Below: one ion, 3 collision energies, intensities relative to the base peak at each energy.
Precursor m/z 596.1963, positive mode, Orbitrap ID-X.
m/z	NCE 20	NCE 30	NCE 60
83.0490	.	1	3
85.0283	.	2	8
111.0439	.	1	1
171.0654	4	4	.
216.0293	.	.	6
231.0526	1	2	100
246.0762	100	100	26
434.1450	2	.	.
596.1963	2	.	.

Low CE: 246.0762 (C13H12NO4+) most intense. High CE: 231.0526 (C12H9NO4+) most intense.
ADDUCT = [M+H]+
FRAGMENTS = 246.0762 C13H12NO4+, 231.0526 C12H9NO4+
FORMULA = C27H33NO14
CLASS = Organooxygen compounds / Carbohydrates and carbohydrate conjugates
SMILES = COc1c2ccoc2nc2c(OC)c(OC3OC(C)C(O)C(OC4OC(CO)C(O)C(O)C4O)C3OC(C)=O)ccc12
NAME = Haplosidine
MAIN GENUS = Haplophyllum
